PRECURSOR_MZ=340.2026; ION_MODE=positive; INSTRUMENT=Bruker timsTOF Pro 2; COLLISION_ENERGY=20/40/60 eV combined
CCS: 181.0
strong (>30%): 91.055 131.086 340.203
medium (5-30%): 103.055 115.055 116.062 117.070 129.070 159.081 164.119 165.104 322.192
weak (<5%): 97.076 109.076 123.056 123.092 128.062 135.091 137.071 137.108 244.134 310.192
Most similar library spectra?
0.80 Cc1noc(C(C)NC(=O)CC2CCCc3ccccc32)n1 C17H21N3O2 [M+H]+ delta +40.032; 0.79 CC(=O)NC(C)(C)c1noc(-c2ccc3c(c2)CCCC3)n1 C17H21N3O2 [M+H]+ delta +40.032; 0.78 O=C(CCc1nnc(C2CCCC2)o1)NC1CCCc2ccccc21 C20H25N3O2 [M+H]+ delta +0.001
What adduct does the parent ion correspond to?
[M+H]+
Determine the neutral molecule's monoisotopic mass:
339.1947
Candidate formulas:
C14H31Cl2N5 (-1.0 ppm), C20H25N3O2 (+1.9 ppm), C10H26FN9OS (-3.5 ppm); 29 CHNOPSFCl formulas within 10 ppm
What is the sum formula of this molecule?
C20H25N3O2
Any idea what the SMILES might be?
CCn1ccnc1C1OCCC1NC(=O)C1(Cc2ccccc2)CC1
